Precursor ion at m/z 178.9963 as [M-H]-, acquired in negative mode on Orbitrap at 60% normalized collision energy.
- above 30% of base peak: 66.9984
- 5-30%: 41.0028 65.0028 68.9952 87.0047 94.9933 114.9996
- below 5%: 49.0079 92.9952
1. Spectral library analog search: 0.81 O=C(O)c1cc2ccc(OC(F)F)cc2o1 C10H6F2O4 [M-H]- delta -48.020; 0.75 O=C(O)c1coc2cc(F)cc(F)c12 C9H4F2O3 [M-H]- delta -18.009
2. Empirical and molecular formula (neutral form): C6H3F3O3
3. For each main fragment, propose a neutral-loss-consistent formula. 114.9996 C5HF2O-, 94.9933 C5FO-, 65.0028 C4HO-
4. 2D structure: O=C(O)c1ccc(C(F)(F)F)o1
